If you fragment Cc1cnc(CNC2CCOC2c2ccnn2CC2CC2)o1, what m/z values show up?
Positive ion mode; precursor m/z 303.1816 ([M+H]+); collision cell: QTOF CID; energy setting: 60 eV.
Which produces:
STRONG | 134.0722,119.0607,107.0608,96.0448,81.0449
MEDIUM | 131.0606,109.0758,95.0604,94.0649,92.0496,84.0443,80.0495
CCS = 169.9
